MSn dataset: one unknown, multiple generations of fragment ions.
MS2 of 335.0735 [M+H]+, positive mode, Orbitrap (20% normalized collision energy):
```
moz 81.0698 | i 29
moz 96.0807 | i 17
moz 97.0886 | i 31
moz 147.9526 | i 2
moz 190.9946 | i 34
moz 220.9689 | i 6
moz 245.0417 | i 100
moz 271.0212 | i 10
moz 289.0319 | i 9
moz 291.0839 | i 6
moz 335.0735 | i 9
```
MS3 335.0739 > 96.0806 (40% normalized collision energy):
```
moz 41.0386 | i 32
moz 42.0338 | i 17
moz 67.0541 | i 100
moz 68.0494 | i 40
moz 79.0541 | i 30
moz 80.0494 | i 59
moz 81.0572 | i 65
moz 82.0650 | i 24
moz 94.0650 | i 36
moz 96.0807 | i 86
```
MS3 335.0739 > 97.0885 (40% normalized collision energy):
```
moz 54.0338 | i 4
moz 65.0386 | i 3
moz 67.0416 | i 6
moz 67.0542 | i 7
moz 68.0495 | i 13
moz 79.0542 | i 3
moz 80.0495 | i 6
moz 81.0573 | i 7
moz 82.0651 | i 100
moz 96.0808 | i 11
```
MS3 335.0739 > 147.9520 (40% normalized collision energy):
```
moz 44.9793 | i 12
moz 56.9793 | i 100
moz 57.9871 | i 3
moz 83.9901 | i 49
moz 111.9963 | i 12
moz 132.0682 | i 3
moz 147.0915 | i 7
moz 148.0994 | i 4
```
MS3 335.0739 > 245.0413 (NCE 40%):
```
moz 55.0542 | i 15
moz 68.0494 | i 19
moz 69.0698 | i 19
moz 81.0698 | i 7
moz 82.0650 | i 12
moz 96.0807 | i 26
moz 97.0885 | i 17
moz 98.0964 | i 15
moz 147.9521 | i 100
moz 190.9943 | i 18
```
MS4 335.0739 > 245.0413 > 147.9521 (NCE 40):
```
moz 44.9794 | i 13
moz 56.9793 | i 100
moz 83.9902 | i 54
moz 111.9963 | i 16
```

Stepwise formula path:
C12H19N2O5S2+ -(C6H9NO5S2)-> C6H10N+
C12H19N2O5S2+ -(C6H8NO5S2)-> C6H11N+
C12H19N2O5S2+ -(C9H17NO3)-> C3H2NO2S2+
C12H19N2O5S2+ -(C3H6O3)-> C9H13N2O2S2+ -(C6H11N)-> C3H2NO2S2+
Q: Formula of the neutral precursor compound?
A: C12H18N2O5S2
Q: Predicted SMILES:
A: CCOCC1CCCN(S(=O)(=O)c2csnc2C(=O)O)C1
